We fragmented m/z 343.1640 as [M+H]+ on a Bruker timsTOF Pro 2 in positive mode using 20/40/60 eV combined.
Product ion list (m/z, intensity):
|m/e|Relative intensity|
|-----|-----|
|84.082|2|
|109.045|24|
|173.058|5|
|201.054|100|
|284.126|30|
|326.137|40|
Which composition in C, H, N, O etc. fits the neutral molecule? C17H21F3N2O2
Enter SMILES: NC(=O)CC1CCCCN1C(=O)c1ccc(CCC(F)(F)F)cc1
